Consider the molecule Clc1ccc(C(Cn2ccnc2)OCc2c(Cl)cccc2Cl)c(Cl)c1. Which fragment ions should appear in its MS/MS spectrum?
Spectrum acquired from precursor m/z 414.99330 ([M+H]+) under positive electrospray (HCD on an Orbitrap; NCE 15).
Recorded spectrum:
  (414.99426 100)
  (227.01436 8)
  (158.97655 40)
  (135.08073 2)
  (119.08569 49)
  (69.04471 11)
